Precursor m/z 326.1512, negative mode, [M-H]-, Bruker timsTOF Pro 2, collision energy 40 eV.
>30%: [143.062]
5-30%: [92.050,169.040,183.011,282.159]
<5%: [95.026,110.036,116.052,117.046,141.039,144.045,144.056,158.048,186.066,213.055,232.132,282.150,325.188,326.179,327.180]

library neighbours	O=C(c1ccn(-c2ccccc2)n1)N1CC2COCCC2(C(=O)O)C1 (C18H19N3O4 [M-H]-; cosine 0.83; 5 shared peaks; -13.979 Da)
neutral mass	327.1583
formula	C18H21N3O3
neutral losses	CO2 (carbon dioxide) to 282.159
smiles	O=C(O)CCC1CCCN(C(=O)c2cncn2-c2ccccc2)C1
